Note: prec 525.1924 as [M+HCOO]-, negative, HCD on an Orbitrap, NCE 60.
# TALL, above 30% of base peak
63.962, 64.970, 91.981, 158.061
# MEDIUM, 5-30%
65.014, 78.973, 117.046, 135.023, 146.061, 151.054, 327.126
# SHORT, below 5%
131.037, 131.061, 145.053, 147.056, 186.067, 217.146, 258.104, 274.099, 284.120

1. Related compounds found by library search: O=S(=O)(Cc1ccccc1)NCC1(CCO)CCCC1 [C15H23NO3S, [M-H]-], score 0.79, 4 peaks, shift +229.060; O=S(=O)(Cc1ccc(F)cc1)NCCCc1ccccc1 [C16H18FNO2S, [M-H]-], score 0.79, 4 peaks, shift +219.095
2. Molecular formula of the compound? C24H28N6O3S
3. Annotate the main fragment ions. 327.126 C20H15N4O-, 151.054 C4H11N2O2S-, 146.061 C9H8NO-, 91.981 CH2NO2S-, 78.973 HNO2S-, 65.014 C3HN2-, 64.970 HO2S-, 63.962 O2S-
4. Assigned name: Sulfatinib
5. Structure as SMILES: Cc1cc2cc(Oc3ccnc(Nc4cccc(CS(=O)(=O)NCCN(C)C)c4)n3)ccc2[nH]1
